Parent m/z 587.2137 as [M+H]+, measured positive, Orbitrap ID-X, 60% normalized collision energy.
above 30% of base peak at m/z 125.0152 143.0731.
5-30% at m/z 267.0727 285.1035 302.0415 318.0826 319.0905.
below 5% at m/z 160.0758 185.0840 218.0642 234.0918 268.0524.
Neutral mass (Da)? 586.2057
Calculated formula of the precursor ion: C34H36ClN2O3S+
Fragment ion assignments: 160.0758 C10H10NO+, 143.0731 C10H9N+, 125.0152 C7H6Cl+
Note: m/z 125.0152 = C7H6Cl+
Neutral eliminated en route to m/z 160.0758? C24H26ClNO2S
Are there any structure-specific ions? 125.0152 = chlorobenzyl
Suggest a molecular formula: C34H35ClN2O3S
Number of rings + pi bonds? 18
Chemical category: Quinolines and derivatives
Can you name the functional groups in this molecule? carboxylic acid, thioether, benzene ring, pyridine, indole, aryl chloride
Putative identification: Quiflapon
Identify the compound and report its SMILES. CC(C)(C)Sc1c(CC(C)(C)C(=O)O)n(Cc2ccc(Cl)cc2)c2ccc(OCc3ccc4ccccc4n3)cc12
